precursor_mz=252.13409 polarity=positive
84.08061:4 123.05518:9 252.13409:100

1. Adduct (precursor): [M+H]+
2. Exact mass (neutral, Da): 251.1270
3. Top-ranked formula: C12H17N3O3
4. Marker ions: 84.08061 = tetrahydropyridinium (piperidine type)
5. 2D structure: Cc1cc(C(=O)N2CCCCC2C(=O)O)n(C)n1
6. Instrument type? Orbitrap ID-X
7. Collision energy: NCE 20
